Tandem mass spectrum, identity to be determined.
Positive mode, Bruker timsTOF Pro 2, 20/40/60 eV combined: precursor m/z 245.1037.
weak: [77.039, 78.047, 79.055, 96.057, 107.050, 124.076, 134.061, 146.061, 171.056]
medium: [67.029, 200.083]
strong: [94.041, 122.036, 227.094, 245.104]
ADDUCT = [M+H]+
NEUTRAL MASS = 244.0960
PRECURSOR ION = C12H13N4O2+
FRAGMENTS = 227.094 C12H11N4O+; 122.036 C5H4N3O+; 94.041 C4H4N3+
NEUTRAL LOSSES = H2O (water) to 227.094
DIAGNOSTIC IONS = 77.039 = phenyl
FORMULA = C12H12N4O2
GROUPS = amide; phenol; aniline nitrogen; benzene ring
SMILES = Cc1ccc(NC(=O)c2nccnc2N)c(O)c1
NAME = 3-amino-N-(2-hydroxy-4-methylphenyl)pyrazine-2-carboxamide
